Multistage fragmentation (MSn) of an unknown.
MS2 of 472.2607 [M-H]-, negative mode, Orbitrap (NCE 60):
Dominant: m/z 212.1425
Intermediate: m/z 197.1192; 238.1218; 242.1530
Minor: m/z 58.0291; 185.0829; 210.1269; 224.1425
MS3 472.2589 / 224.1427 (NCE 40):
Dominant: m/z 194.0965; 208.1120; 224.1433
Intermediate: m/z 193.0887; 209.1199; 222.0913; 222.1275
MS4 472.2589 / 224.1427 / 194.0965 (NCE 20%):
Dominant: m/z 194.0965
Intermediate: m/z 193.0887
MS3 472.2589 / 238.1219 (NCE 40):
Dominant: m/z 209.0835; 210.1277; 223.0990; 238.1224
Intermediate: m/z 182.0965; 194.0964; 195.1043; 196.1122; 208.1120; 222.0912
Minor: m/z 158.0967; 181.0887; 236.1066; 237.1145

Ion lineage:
C29H34N3O3-, minus C13H16N2O3 gives C16H18N-, minus C2H6 gives C14H12N-
C29H34N3O3-, minus C13H18N2O2 gives C16H16NO-
{"formula": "C29H35N3O3", "smiles": "CCc1cccc2c3c([nH]c12)C(CC)(CC(=O)NCC1CC(=O)N(Cc2ccccc2)C1)OCC3"}
